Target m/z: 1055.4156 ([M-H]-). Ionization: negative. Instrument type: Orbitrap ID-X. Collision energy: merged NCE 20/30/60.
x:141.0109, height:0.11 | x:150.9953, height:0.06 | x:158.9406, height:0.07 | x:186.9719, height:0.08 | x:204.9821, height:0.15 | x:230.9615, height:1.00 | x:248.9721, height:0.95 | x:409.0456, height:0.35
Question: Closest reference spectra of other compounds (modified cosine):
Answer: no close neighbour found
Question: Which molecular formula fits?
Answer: C52H74Cl2O18
Question: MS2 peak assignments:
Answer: 409.0456 C16H19Cl2O8-, 248.9721 C9H7Cl2O4-, 230.9615 C9H5Cl2O3-
Question: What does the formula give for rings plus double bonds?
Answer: 15
Question: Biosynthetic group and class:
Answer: Polyketides; Macrolides
Question: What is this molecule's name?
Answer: Fidaxomicin
Question: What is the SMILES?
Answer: CCc1c(Cl)c(O)c(Cl)c(O)c1C(=O)OC1C(C)OC(OCC2=CC=CCC(O)C(C)=CC(CC)C(OC3OC(C)(C)C(OC(=O)C(C)C)C(O)C3O)C(C)=CC(C)=CCC(C(C)O)OC2=O)C(OC)C1O
Question: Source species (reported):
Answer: Dactylosporangium aurantiacum, Actinoplanes deccanensis
